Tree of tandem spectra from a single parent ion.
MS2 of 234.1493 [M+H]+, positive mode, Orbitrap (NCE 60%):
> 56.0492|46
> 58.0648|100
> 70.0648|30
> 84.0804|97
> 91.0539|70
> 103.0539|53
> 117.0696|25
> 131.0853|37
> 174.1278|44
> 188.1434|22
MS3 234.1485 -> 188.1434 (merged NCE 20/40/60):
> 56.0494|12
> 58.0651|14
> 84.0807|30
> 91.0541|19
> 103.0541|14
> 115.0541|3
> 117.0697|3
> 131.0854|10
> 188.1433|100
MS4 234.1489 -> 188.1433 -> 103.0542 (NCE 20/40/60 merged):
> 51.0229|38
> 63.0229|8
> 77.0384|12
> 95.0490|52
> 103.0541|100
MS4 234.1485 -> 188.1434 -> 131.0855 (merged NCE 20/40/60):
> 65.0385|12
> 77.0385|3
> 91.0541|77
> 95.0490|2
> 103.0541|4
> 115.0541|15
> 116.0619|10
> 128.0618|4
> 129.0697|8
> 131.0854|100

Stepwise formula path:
C14H20NO2+ -(CH2O2)-> C13H18N+ -(C5H11N)-> C8H7+
C14H20NO2+ -(CH2O2)-> C13H18N+ -(C3H7N)-> C10H11+
What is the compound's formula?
C14H19NO2
Translate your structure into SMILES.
CCN1CCC(C(=O)O)(c2ccccc2)CC1
Compound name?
1-ethyl-4-phenylpiperidine-4-carboxylic acid
